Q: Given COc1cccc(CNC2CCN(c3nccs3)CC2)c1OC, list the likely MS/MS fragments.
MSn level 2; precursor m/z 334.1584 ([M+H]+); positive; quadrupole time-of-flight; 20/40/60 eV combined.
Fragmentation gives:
- high: 135.045 / 136.052 / 151.076
- mid: 91.055 / 334.159
- low: 77.039 / 113.017 / 121.065 / 123.081
CCS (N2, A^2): 174.2
